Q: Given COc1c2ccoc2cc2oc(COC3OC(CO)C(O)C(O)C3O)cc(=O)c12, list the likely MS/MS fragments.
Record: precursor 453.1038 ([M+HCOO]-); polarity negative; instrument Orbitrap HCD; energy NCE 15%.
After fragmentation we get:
> 44.9980 Th, 100 = CHO2-
> 71.0138 Th, 2 = C3H3O2-
> 161.0454 Th, 14 = C6H9O5-
> 245.0444 Th, 7 = C13H9O5-
> 407.0959 Th, 33 = C19H19O10-
> 453.1012 Th, 16
